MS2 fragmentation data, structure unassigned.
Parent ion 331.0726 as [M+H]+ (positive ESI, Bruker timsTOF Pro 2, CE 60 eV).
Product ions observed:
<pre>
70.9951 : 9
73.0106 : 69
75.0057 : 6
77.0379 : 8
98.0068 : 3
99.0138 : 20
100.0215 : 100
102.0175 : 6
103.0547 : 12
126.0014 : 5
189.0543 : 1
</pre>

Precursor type [M+H]+; M(neutral) = 331.0726 - 1.0073 = 330.0653 Da.
At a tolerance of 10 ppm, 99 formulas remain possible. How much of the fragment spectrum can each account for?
C14H13F3N2O2S +1.0 ppm, 100%
C7H13F3N8S2 -1.0 ppm, 100%
C9H11FN8O3S -1.7 ppm, 100%
C12H10N8O2S +1.8 ppm, 100%
C11H14F4N2O3S -2.4 ppm, 100%
Spectrum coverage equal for C14H13F3N2O2S and C7H13F3N8S2. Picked C14H13F3N2O2S, +1.0 ppm, RDBE 8.
Diagnostic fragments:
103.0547 C8H7+, loss of C6H7F3N2O2S
100.0215 C4H6NS+, loss of C10H8F3NO2
99.0138 C4H5NS+, loss of C10H9F3NO2
77.0379 C6H5+, loss of C8H9F3N2O2S; phenyl
These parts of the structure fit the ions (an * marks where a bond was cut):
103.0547 *CCc1ccc(*)cc1
100.0215 *c1scnc1C
99.0138 *c1scnc1C
77.0379 *c1ccc(*)cc1
Annotated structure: 4-methyl-N-{2-[4-(trifluoromethoxy)phenyl]ethyl}-1,3-thiazole-5-carboxamide (C14H13F3N2O2S), N(CCc1ccc(OC(F)(F)F)cc1)C(=O)c1scnc1C
